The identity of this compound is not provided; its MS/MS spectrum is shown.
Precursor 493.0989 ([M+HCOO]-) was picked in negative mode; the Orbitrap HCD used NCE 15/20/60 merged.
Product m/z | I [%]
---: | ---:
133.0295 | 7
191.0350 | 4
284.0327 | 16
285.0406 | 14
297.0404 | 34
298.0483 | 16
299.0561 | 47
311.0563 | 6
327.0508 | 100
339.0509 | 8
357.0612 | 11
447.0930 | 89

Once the [M+HCOO]- adduct is accounted for, M = 493.0989 - 44.9982 = 448.1007 Da.
A 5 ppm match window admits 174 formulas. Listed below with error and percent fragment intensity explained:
C23H23ClFO4P +0.1 ppm, 100%
C21H11F3N8O -0.2 ppm, 99%
C21H20O11 +0.3 ppm, 100%
C13H21F5O11 +0.7 ppm, 97%
C21H19F3N4S2 +0.8 ppm, 97%
Rather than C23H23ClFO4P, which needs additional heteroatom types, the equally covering C21H20O11 is selected (+0.3 ppm, RDBE 12).
Peak-by-peak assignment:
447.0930 C21H19O11-, loss of formic acid from the adduct (CH2O2)
327.0508 C17H11O7-, loss of C5H10O6
299.0561 C16H11O6-, loss of C6H10O7
298.0483 C16H10O6-, loss of C6H11O7
297.0404 C16H9O6-, loss of C6H12O7
285.0406 C15H9O6-, loss of C7H12O7
284.0327 C15H8O6-, loss of C7H13O7
The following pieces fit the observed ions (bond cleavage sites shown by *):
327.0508 *C(O)C(*)c1c(O)cc(O)c2c(=O)cc(-c3ccc(O)c(O)c3)oc12
299.0561 *C(*)c1c(O)cc(O)c2c(=O)cc(-c3ccc(O)c(O)c3)oc12
298.0483 *C(*)c1c(O)cc(O)c2c(=O)cc(-c3ccc(O)c(O)c3)oc12
297.0404 *C(*)c1c(O)cc(O)c2c(=O)cc(-c3ccc(O)c(O)c3)oc12
The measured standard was Orientin (C21H20O11), SMILES C1(CO)OC(c2c(O)cc(O)c3c(=O)cc(-c4ccc(O)c(O)c4)oc23)C(O)C(O)C1O.
Assign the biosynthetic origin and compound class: Shikimates and Phenylpropanoids; Flavonoids; Flavones
